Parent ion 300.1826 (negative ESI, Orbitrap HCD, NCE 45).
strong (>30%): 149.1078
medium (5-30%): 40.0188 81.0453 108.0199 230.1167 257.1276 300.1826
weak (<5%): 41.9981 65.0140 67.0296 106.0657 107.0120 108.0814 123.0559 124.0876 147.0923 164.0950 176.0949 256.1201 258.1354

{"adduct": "[M-H]-", "neutral_mass": "301.1903", "precursor_ion": "C16H22N5O-", "fragments": "257.1276 C13H15N5O-, 230.1167 C12H14N4O-, 149.1078 C9H13N2-, 108.0199 C4H2N3O-, 81.0453 C4H5N2-", "formula": "C16H23N5O", "rdbe": "8", "groups": "amide, pyrazole", "smiles": "CC(C)n1cc(NC(=O)c2cc(C3CCCCC3)[nH]n2)cn1"}
